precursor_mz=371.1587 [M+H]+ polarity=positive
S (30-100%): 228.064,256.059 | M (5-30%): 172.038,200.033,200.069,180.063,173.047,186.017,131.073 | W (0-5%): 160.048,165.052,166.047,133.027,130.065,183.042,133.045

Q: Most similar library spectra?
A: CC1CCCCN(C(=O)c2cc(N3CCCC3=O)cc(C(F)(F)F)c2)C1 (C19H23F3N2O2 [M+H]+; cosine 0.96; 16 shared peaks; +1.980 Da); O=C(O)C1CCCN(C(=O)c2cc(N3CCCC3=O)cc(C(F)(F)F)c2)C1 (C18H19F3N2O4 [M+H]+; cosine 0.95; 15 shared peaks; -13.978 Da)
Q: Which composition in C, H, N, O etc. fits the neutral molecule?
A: C18H21F3N2O3
Q: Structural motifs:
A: amide; lactam; alcohol; benzene ring; piperidine; trifluoromethyl
Q: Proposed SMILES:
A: CC1(O)CCN(C(=O)c2cc(N3CCCC3=O)cc(C(F)(F)F)c2)CC1
Q: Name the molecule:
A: 1-[3-(4-hydroxy-4-methylpiperidine-1-carbonyl)-5-(trifluoromethyl)phenyl]pyrrolidin-2-one
Q: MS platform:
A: Bruker timsTOF Pro 2
Q: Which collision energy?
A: 60 eV
Q: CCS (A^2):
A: 188.0
